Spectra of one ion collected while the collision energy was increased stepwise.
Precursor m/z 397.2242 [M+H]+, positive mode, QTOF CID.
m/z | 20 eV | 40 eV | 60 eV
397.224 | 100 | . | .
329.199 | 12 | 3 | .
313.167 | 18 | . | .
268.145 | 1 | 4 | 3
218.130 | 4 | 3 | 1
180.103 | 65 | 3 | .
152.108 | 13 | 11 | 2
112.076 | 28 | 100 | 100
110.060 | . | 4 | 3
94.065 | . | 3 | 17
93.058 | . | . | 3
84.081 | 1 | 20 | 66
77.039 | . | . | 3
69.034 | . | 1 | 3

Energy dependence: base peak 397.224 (C22H29N4O3+) at low CE -> 112.076 (C6H10NO+) at high CE.
Question: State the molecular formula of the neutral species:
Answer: C22H28N4O3
Question: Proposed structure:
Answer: CC(C)(C)c1nc(-c2ccc(NC(=O)C3CCN(C(=O)C4CC4)CC3)cc2)no1
